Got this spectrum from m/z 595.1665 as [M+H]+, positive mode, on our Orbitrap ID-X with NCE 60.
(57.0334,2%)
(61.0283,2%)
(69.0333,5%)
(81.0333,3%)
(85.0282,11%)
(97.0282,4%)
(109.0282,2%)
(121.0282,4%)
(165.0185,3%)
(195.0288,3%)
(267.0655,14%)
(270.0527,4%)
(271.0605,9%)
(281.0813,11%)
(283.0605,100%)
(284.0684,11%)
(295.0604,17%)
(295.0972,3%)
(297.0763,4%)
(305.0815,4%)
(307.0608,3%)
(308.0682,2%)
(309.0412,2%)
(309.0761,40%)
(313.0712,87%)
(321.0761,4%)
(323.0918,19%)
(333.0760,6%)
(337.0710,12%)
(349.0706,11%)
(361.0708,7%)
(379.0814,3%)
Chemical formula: C27H30O15. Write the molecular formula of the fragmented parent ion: C27H31O15+. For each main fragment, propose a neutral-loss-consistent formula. 313.0712 C17H13O6+; 309.0761 C18H13O5+; 295.0604 C17H11O5+; 283.0605 C16H11O5+; 267.0655 C16H11O4+. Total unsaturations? 13. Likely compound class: Phenylpropanoids and polyketides > Flavonoids. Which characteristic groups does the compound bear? phenol; alcohol; glycoside; benzene ring. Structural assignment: O=c1cc(-c2ccc(O)cc2)oc2cc(O)c(C3OC(CO)C(O)C(O)C3OC3OC(CO)C(O)C(O)C3O)c(O)c12. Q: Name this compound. Meloside A. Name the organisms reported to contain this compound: Cucumis sativus, Cucumis melo.
